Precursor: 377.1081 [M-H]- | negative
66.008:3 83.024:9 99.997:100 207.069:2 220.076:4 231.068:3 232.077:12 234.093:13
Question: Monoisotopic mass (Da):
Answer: 378.1150
Question: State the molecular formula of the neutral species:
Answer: C20H18N4O2S
Question: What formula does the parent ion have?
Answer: C20H17N4O2S-
Question: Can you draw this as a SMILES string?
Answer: COc1ccc(-c2[nH]c3ccccc3c2CCC(=O)Nc2nncs2)cc1
Question: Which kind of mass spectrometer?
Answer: Bruker timsTOF Pro 2
Question: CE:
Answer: 60 eV
Question: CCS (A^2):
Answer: 201.9
